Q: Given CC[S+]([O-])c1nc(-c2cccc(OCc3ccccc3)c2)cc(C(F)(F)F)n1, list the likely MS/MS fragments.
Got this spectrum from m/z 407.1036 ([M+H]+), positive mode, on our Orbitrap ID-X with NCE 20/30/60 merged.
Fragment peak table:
65.038 30 C5H5+
91.054 999 C7H7+
151.057 21
260.022 34 C10H7F3N2OS+
379.072 237 C18H14F3N2O2S+
407.104 30 C20H18F3N2O2S+
